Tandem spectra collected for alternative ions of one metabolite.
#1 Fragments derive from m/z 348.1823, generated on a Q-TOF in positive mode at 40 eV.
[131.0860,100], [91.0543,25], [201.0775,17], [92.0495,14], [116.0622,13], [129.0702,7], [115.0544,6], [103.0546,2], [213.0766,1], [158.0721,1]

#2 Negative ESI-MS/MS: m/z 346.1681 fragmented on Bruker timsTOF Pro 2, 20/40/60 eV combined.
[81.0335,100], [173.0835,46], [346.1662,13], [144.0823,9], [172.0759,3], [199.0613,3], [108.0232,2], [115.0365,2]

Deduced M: 347.1750 from 348.1823 as [M+H]+, 347.1754 from 346.1681 as [M-H]-.
Q: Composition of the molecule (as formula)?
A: C20H21N5O
Q: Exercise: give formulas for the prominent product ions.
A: from the [M+H]+ precursor, 201.0775 C10H9N4O+, 131.0860 C10H11+, 116.0622 C9H8+, 92.0495 C6H6N+, 91.0543 C7H7+
Q: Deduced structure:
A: O=C(NCc1ccc(C2CC2)cc1)Nc1cnn(Cc2ccccn2)c1
